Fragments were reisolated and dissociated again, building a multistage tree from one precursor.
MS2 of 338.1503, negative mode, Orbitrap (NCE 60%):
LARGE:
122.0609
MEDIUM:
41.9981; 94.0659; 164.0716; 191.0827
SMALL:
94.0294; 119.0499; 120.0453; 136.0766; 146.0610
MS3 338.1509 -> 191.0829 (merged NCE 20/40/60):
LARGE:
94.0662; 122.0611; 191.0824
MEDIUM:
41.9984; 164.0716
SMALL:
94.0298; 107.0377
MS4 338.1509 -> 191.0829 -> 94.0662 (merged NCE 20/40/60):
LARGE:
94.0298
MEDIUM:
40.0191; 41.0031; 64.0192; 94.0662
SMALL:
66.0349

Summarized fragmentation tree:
C19H20N3O3- -(C9H9NO)-> C10H11N2O2- -(C4H3NO2)-> C6H8N-
ADDUCT	[M-H]-
FORMULA	C19H21N3O3
SMILES	CCc1cc(C(=O)N2CCN(C(=O)c3ccccc3)CC2)cc(=O)[nH]1
NAME	4-(4-benzoylpiperazine-1-carbonyl)-6-ethyl-1,2-dihydropyridin-2-one
